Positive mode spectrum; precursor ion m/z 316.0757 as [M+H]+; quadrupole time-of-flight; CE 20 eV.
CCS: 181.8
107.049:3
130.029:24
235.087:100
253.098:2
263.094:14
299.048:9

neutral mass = 315.0678
candidate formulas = C15H13N3O3S (+2.1 ppm), C12H20ClF2NS2 (-3.0 ppm), C14H15ClFNO4 (+3.4 ppm), C7H9F4N7O3 (-6.0 ppm); 62 CHNOPSFCl formulas within 10 ppm
formula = C15H13N3O3S
smiles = Cc1ccc(NC(=O)c2cccc(C#N)c2)cc1S(N)(=O)=O
